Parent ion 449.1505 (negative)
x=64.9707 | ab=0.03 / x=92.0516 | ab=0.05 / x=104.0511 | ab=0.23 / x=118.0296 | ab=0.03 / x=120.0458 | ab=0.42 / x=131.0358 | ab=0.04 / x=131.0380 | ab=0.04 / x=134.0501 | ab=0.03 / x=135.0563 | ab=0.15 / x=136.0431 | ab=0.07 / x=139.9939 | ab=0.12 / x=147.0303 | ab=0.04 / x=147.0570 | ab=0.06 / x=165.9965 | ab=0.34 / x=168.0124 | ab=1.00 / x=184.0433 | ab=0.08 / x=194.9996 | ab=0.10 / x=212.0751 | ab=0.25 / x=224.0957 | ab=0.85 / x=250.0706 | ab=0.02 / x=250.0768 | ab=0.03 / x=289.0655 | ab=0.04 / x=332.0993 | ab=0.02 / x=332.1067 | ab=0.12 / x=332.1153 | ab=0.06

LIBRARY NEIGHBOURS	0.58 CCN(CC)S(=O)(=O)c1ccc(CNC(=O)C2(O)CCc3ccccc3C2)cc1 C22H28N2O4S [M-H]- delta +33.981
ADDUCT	[M+HCOO]-
FORMULA	C19H24N4O4S
FRAGMENTS	168.0124 C7H6NO2S-; 165.9965 C7H4NO2S-; 120.0458 C7H6NO-
SMILES	CCN(CC)S(=O)(=O)c1ccc(CNC(=O)c2cccc(NC(N)=O)c2)cc1
INSTRUMENT	Bruker timsTOF Pro 2
COLLISION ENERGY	60 eV
CCS	204.7
